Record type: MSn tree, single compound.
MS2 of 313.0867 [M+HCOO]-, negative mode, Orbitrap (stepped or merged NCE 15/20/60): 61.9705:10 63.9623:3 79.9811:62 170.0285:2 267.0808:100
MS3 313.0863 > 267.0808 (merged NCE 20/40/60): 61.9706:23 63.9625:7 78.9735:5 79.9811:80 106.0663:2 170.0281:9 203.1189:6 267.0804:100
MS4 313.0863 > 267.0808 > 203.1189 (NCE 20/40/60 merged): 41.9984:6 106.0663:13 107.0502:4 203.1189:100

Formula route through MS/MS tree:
C13H17N2O5S- -(CH2O2)-> C12H15N2O3S-
{"formula": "C12H16N2O3S", "smiles": "Cc1ccc(S(N)(=O)=O)c(C(=O)NCC2CC2)c1"}
